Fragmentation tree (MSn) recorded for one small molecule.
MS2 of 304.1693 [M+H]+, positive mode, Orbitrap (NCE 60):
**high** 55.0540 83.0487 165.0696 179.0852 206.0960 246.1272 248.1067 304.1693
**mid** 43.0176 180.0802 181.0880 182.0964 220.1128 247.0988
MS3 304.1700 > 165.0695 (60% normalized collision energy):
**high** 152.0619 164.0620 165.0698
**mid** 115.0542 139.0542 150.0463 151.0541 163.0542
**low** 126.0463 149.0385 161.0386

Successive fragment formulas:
C21H22NO+ -(C8H13NO)-> C13H9+
Formula: C21H21NO
Smiles: CC1(C)CC(=O)C=C(Nc2ccc3c(c2)Cc2ccccc2-3)C1
Name: 3-(9H-fluoren-2-ylamino)-5,5-dimethylcyclohex-2-en-1-one
